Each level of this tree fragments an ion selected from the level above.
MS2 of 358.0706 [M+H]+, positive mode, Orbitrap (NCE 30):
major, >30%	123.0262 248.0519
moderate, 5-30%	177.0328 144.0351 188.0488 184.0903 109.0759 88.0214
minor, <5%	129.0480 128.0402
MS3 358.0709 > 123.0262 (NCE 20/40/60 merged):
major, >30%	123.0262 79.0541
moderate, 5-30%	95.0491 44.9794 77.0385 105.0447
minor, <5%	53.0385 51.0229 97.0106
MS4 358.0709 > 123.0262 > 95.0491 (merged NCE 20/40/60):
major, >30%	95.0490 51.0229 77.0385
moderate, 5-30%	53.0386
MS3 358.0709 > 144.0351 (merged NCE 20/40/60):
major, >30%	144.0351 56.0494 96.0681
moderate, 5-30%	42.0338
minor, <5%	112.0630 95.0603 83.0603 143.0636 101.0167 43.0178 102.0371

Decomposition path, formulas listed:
C14H20N3O2S3+ -(C7H13N3O2S2)-> C7H7S+
Q: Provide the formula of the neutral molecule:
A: C14H19N3O2S3
Q: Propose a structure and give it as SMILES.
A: Cc1nc(S(=O)(=O)N2CCSC(c3cccs3)CC2)cn1C
